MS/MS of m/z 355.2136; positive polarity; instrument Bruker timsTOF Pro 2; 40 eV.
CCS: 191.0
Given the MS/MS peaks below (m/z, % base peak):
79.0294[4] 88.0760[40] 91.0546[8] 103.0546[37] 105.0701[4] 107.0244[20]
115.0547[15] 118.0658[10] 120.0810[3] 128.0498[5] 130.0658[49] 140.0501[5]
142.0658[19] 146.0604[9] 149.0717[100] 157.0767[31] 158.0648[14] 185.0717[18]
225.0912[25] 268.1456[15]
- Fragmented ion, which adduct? [M+H]+
- What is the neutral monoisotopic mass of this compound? 354.2056
- Can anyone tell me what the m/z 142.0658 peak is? C10H8N+
- From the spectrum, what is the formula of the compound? C20H26N4O2
- Notes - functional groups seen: tertiary amine, aniline nitrogen, nitrile, benzene ring, morpholine
- Name: 2-(2-methylpropyl)-5-{[2-(morpholin-4-yl)-2-phenylethyl]amino}-1,3-oxazole-4-carbonitrile
- Propose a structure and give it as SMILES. CC(C)Cc1nc(C#N)c(NCC(c2ccccc2)N2CCOCC2)o1
